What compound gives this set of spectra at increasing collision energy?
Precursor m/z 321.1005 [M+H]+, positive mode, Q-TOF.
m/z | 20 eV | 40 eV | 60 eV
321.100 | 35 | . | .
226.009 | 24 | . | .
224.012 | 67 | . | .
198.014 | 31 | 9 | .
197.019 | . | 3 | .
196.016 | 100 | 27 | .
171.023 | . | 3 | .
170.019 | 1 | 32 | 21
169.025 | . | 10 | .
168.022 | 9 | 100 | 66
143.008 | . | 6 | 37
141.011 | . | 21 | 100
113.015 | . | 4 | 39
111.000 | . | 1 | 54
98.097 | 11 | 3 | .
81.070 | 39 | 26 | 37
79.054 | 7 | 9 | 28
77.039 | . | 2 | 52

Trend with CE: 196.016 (C9H7ClNO2+) dominant early, 141.011 (C7H6ClO+) dominant late.
FORMULA: C16H17ClN2O3
NAME: N-{bicyclo[3.1.0]hexan-3-yl}-2-(6-chloro-3-oxo-3,4-dihydro-2H-1,4-benzoxazin-4-yl)acetamide
SMILES: N(C(=O)CN1C(=O)COc2ccc(Cl)cc21)C1CC2CC2C1
